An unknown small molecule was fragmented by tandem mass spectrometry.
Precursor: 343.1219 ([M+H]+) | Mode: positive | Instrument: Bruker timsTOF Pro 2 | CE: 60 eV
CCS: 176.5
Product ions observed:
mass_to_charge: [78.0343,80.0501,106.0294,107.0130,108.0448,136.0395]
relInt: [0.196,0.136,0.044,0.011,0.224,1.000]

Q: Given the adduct [M+H]+, what is the neutral mass? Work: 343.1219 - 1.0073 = 342.1146 Da.
formula_candidates=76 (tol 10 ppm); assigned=C19H19ClN2O2; error=+3.3 ppm; rdbe=11
Candidate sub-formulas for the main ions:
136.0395 C7H6NO2+, loss of C12H14ClN
108.0448 C6H6NO+, loss of C13H14ClNO
106.0294 C6H4NO+, loss of C13H16ClNO
80.0501 C5H6N+, loss of C14H14ClNO2
78.0343 C5H4N+, loss of C14H16ClNO2
Annotated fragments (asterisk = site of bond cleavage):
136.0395 *C(=O)c1cccn(C)c1=O
108.0448 *c1cccn(C)c1=O
106.0294 *c1cccn(C)c1=O
On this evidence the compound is 3-({7'-chloro-1',2'-dihydrospiro[cyclopentane-1,3'-indol]-1'-yl}carbonyl)-1-methyl-1,2-dihydropyridin-2-one (C19H19ClN2O2), SMILES O=C(c1cccn(C)c1=O)N1CC2(CCCC2)c2cccc(Cl)c21.
